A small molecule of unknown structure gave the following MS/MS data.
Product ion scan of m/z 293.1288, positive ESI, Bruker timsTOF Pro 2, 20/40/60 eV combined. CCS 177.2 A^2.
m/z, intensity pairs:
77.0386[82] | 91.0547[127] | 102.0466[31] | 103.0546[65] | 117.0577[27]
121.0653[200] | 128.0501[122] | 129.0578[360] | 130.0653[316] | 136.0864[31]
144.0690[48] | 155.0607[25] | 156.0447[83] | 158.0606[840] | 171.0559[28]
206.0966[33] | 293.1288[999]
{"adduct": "[M+H]+", "neutral_mass": "292.1212", "formula": "C18H16N2O2", "groups": "amide; methoxy; benzene ring; pyridine", "smiles": "COc1cccc(CNC(=O)c2cccc3ncccc23)c1"}
